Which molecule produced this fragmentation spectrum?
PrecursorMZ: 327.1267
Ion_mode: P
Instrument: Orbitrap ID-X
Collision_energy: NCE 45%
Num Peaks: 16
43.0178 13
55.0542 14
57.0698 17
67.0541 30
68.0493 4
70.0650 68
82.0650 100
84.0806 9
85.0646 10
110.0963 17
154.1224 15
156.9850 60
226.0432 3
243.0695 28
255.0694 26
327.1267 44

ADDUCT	[M+H]+
FORMULA	C16H20ClFN2O2
SMILES	O=C(NC1CCN(C2CCOCC2)C1)c1ccc(F)cc1Cl
